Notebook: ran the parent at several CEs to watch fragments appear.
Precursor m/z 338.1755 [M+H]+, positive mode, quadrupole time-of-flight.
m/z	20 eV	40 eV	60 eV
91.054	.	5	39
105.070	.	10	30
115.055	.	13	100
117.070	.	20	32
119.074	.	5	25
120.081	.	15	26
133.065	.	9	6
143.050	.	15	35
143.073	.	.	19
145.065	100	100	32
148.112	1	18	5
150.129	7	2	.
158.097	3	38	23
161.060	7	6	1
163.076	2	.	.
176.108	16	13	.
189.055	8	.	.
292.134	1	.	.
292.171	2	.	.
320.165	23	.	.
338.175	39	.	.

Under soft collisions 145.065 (C10H9O+) leads; under hard collisions 115.055 (C9H7+) leads.
Q: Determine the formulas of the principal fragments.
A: 320.165 C21H22NO2+, 176.108 C11H14NO+, 158.097 C11H12N+, 148.112 C10H14N+, 145.065 C10H9O+, 143.073 C10H9N+, 143.050 C10H7O+, 120.081 C8H10N+
Q: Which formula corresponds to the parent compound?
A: C21H23NO3
Q: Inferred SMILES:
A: CCc1cccc(CC)c1NC(=O)C1(C)Cc2ccccc2C(=O)O1
